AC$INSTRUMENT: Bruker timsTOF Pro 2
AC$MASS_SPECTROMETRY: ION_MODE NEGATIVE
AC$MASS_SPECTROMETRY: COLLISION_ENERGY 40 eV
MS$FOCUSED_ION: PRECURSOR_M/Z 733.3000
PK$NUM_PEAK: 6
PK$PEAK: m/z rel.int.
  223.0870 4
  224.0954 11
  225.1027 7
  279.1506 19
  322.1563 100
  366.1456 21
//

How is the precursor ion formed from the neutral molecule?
[2M-H]-
MolecularFormula:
C20H21N3O4
Compound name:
1-({1-[4-(pyridine-4-amido)phenyl]ethyl}carbamoyl)cyclobutane-1-carboxylic acid
Canonical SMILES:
CC(NC(=O)C1(C(=O)O)CCC1)c1ccc(NC(=O)c2ccncc2)cc1
